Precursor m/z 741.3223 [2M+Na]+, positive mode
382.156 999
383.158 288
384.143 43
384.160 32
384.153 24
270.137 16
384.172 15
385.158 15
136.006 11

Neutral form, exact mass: 359.1667
Suggest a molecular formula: C19H25N3O2S
Fragment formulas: 382.156 C19H25N3NaO2S+
Instrument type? Bruker timsTOF Pro 2
CE: stepped 20/40/60 eV
Collision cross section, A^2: 268.9
